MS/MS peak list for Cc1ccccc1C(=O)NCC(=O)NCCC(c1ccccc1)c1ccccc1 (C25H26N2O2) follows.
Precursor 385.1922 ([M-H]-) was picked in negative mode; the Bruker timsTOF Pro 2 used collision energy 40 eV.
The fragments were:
91.0556 [604]; 130.0673 [190]; 132.0455 [47]; 134.0628 [141]; 146.0635 [43]; 148.0778 [609]; 167.0872 [999]; 174.0558 [492]; 191.0821 [547]; 265.1332 [117]; 293.1309 [741]; 385.1931 [589]
